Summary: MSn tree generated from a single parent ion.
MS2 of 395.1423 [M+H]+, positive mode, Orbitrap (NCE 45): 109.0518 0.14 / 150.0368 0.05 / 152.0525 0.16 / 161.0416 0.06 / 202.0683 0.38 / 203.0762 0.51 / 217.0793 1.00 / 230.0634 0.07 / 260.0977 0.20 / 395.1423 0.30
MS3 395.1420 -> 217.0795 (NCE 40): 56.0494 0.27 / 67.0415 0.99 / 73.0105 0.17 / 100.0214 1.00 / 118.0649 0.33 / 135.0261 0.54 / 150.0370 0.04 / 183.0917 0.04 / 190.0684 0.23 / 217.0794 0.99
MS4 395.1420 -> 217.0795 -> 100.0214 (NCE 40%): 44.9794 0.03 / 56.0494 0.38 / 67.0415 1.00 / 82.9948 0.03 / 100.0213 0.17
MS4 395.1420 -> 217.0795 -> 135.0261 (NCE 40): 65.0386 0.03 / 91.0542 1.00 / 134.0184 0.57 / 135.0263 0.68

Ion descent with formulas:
C22H23N2O3S+ -(C10H10O3)-> C12H13N2S+ -(C8H7N)-> C4H6NS+
Predicted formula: C22H22N2O3S. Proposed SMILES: CC(=O)c1ccc(OCC(=O)NCc2sc(-c3ccccc3C)nc2C)cc1.
